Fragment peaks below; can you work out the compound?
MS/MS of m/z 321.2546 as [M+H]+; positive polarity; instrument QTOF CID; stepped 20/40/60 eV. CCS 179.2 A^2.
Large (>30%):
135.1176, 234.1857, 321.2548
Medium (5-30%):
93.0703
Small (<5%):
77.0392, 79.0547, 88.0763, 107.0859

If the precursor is [M+H]+, then M = 321.2546 - 1.0073 = 320.2473 Da.
Candidates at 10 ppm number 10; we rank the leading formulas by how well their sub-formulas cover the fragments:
C19H32N2O2 +3.0 ppm, 100%
C24H32 -9.6 ppm, 67%
C12H29FN8O +7.8 ppm, 33%
C14H33ClN6 +5.6 ppm, 32%
C16H33FN2O3 -0.6 ppm, 1%
C24H32 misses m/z 234.1857; C19H32N2O2 gets it as C15H24NO+.
C19H32N2O2 is favoured by the fragmentation data (+3.0 ppm; RDBE 5).
Product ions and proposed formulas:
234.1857 C15H24NO+, loss of morpholine (C4H9NO)
135.1176 C10H15+, loss of C9H18N2O2
107.0859 C8H11+, loss of C11H22N2O2
93.0703 C7H9+, loss of C12H24N2O2
Answer: N-[2-methyl-2-(morpholin-4-yl)propyl]adamantane-1-carboxamide; C19H32N2O2; CC(C)(CNC(=O)C12CC3CC(CC(C3)C1)C2)N1CCOCC1
